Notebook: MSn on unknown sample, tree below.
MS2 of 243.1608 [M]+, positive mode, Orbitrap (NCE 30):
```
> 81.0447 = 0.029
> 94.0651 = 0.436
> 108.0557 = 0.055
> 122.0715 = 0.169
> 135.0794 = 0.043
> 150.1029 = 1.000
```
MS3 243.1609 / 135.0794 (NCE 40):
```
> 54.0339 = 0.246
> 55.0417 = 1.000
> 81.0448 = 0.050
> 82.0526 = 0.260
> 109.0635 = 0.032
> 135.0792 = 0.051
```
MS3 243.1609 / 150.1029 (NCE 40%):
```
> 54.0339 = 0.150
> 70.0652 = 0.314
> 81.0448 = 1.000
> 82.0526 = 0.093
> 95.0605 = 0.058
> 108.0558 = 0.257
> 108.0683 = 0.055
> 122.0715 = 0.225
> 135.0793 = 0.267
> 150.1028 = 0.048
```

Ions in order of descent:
C14H19N4+, minus C7H10N gives C7H9N3+
C14H19N4+, minus C6H7N gives C8H12N3+
formula	C14H19N4+
class	Organoheterocyclic compounds > Diazines > Pyrimidines and pyrimidine derivatives
smiles	CCCc1ncc(C[n+]2ccccc2C)c(N)n1
name	amprolium
